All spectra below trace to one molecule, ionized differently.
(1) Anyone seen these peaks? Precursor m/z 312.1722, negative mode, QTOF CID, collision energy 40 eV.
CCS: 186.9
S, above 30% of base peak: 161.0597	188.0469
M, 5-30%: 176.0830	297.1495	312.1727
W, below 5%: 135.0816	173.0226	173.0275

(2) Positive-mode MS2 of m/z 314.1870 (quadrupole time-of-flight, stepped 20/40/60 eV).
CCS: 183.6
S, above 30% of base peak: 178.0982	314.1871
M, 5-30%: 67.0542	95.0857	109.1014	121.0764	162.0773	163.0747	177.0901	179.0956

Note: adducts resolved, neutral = 313.1795 from 312.1722 as [M-H]-; 313.1797 from 314.1870 as [M+H]+.
1. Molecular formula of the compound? C18H23N3O2
2. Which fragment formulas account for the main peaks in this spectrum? from the [M-H]- precursor, 297.1495 C17H19N3O2-, 188.0469 C9H6N3O2-, 176.0830 C9H10N3O-
3. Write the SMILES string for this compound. C1CC2CC1CC2CC(=O)Nc1ccc2c(c1)n(C)c(=O)n2C
